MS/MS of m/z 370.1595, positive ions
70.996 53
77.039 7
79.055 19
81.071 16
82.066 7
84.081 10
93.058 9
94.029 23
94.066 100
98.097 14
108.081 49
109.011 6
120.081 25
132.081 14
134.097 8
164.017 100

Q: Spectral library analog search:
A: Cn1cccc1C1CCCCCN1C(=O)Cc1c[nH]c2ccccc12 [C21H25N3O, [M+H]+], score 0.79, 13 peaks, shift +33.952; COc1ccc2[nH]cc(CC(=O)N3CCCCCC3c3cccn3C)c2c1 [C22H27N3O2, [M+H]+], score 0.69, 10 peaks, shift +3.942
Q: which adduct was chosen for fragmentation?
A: [M+H]+
Q: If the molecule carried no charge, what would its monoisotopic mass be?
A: 369.1511
Q: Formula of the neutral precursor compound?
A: C20H23N3O2S
Q: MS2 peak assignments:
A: 164.017 C8H6NOS+; 132.081 C9H10N+; 120.081 C8H10N+; 108.081 C7H10N+; 98.097 C6H12N+; 94.066 C6H8N+; 81.071 C6H9+; 79.055 C6H7+
Q: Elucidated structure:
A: Cn1cccc1C1CCCCCN1C(=O)Cc1csc(-c2ccoc2)n1
Q: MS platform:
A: Bruker timsTOF Pro 2
Q: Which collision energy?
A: 60 eV
Q: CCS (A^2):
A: 187.3
